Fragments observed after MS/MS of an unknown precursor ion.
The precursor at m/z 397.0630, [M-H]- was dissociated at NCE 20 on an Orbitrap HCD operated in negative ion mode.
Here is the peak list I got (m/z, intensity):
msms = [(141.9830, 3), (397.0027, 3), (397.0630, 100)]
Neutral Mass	398.0703
Precursor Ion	C17H18ClN2O5S-
Formula	C17H19ClN2O5S
Rdbe	9
Smiles	c1(S(=O)(=O)NC(=O)c2ccnc(C)c2)cc(Cl)ccc1OC(C)COC
